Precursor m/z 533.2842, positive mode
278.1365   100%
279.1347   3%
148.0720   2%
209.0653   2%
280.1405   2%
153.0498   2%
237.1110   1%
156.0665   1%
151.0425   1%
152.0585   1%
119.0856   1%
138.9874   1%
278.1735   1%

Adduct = [2M+Na]+
Formula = C13H21NO4
Fragments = 278.1365 C13H21NNaO4+
Rdbe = 4
Smiles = O=C(O)C(CNC(=O)C1CCCOC1)CC1CC1
Name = 2-(cyclopropylmethyl)-3-[(oxan-3-yl)formamido]propanoic acid
Instrument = Bruker timsTOF Pro 2
Collision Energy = 60 eV
Ccs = 221.8
